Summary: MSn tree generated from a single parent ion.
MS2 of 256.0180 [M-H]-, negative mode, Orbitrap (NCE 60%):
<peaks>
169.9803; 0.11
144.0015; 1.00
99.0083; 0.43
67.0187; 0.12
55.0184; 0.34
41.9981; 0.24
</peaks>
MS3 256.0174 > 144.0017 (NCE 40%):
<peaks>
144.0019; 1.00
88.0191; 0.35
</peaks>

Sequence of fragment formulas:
C11H8ClFNO3- -(C5H4O3)-> C6H4ClFN-
- Formula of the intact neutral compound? C11H9ClFNO3
- Can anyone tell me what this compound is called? 1-(4-chloro-3-fluorophenyl)-5-oxopyrrolidine-3-carboxylic acid
- Inferred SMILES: O=C(O)C1CC(=O)N(c2ccc(Cl)c(F)c2)C1
